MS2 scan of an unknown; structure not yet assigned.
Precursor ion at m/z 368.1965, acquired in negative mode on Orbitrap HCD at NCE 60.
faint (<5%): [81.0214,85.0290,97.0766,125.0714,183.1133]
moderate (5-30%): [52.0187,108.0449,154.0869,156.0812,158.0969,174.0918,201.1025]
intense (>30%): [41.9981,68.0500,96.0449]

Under [M-H]-, neutral M equals 368.1965 + 1.0073 = 369.2038 Da.
Accurate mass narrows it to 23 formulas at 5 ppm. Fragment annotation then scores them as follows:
C14H24FN9O2 +0.2 ppm, 100%
C15H28N7O2P -1.2 ppm, 100%
C16H28ClN7O -1.7 ppm, 97%
C17H23N9O +3.3 ppm, 97%
C21H27N3O3 -4.0 ppm, 100%
Tie-break: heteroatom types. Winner C21H27N3O3 (-4.0 ppm, RDBE 10); runner-up C14H24FN9O2 needs more element kinds.
Formulas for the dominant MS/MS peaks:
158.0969 C11H12N-, loss of C10H14N2O3
108.0449 C6H6NO-, loss of C15H20N2O2
96.0449 C5H6NO-, loss of C16H20N2O2
68.0500 C4H6N-, loss of C17H20N2O3
41.9981 CNO-, loss of C20H26N2O2; cyanate
Formula C21H27N3O3 - structure CCc1cccc2c(CC(=O)N3CCC4(CC3)NC(=O)C(CC)O4)c[nH]c12.
